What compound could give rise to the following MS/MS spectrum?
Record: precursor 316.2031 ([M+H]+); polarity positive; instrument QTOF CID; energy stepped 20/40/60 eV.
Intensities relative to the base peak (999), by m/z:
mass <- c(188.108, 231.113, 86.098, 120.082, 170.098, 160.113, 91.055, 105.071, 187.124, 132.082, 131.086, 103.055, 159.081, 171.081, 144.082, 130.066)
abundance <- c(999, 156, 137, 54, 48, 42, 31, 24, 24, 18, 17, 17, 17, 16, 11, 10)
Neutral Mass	315.1947
Diagnostic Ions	91.055 = benzyl/tropylium
Formula	C18H25N3O2
Rdbe	8
Groups	lactam; urea; benzene ring
Smiles	CN(C(=O)NC(CN1CCCC1=O)c1ccccc1)C1CCC1
